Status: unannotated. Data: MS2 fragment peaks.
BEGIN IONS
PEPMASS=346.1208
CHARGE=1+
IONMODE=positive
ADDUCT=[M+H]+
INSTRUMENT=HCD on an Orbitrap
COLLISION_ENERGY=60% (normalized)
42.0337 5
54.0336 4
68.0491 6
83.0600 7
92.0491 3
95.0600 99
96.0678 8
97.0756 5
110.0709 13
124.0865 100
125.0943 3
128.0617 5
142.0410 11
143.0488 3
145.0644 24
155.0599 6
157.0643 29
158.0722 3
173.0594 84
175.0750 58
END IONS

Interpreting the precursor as [M+H]+ gives M = 346.1208 - 1.0073, i.e. 345.1135 Da.
formula_candidates=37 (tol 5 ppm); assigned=C17H19N3O3S; error=-3.4 ppm; rdbe=10
Can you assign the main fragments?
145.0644 C10H9O+, loss of C7H11N3O2S
128.0617 C10H8+, loss of C7H12N3O3S
124.0865 C6H10N3+, loss of C11H10O3S
110.0709 C5H8N3+, loss of C12H12O3S
96.0678 C5H8N2+, loss of C12H12NO3S
95.0600 C5H7N2+, loss of C12H13NO3S
83.0600 C4H7N2+, loss of C13H13NO3S
Here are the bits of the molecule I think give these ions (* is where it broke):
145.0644 *Oc1ccc(*)c2ccccc12
128.0617 *c1ccc(*)c2ccccc12
124.0865 *N(C)Cc1cnn(C)c1
96.0678 *Cc1cnn(C)c1
Annotation: COc1ccc(S(=O)(=O)N(C)Cc2cnn(C)c2)c2ccccc12, C17H19N3O3S
